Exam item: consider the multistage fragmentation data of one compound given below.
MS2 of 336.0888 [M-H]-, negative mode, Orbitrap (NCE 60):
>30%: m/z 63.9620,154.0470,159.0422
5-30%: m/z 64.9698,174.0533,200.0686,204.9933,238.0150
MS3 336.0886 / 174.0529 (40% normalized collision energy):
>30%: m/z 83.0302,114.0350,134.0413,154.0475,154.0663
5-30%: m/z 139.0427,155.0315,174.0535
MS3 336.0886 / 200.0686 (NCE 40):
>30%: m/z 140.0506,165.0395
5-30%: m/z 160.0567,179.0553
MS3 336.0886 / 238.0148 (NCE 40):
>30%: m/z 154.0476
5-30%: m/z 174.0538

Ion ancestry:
C14H17F3NO3S-, minus C3H11FO2 gives C11H6F2NOS-
1. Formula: C14H18F3NO3S
2. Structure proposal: Cc1cc(C(F)(F)F)ccc1S(=O)(=O)NC1CCCOCC1
